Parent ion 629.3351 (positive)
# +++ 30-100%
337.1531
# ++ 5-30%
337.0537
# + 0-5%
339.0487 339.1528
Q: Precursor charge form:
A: [2M+H]+
Q: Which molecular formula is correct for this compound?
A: C18H22N2O3
Q: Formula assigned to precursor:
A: C36H45N4O6+
Q: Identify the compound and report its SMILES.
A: Cc1c(C(C)NC(=O)NC2C=CC(CO)C2)oc2ccccc12
Q: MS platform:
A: Bruker timsTOF Pro 2
Q: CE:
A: 40 eV
Q: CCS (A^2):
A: 238.1
